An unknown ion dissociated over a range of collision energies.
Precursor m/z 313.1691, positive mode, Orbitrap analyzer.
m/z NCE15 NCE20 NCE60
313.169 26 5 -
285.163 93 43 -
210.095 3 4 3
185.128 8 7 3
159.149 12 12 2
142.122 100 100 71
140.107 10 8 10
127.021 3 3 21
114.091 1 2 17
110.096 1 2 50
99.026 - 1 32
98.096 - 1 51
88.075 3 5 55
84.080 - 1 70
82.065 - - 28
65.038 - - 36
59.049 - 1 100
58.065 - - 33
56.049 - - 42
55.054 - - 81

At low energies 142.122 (C8H16NO+) dominates the spectrum; 59.049 (C3H7O+) does so at high energies.
ADDUCT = [M+H]+
FRAGMENTS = 159.149 C8H19N2O+, 142.122 C8H16NO+, 140.107 C8H14NO+, 114.091 C6H12NO+, 110.096 C7H12N+, 98.096 C6H12N+, 88.075 C4H10NO+, 84.080 C5H10N+
FORMULA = C14H24N4O2S
SMILES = CCCc1nnsc1C(=O)NC1CCN(CCOC)CC1
